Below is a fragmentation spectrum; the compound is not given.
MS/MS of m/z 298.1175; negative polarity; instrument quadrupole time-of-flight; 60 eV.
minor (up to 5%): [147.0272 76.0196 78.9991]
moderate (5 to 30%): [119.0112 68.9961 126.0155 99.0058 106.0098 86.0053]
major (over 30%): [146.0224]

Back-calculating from [M-H]-, 298.1175 + 1.0073 yields a neutral mass of 299.1248 Da.
Candidates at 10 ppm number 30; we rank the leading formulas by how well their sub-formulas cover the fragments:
C14H16F3N3O +0.8 ppm, 98%
C7H13F4N9 +5.9 ppm, 90%
C9H14FN9O2 -2.2 ppm, 88%
C8H21N5O5S -5.2 ppm, 86%
C11H17N5O5 +6.0 ppm, 85%
The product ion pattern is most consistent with C14H16F3N3O (mass error +0.8 ppm, RDBE 7).
Fragments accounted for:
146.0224 C6H3F3N-, loss of C8H12N2O
126.0155 C6H2F2N-, loss of C8H13FN2O
106.0098 C6HFN-, loss of C8H14F2N2O
68.9961 CF3-, loss of C13H15N3O
The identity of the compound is C1C(NC(=O)c2cnccc2C(F)(F)F)C12CCNCC2, formula C14H16F3N3O.
Note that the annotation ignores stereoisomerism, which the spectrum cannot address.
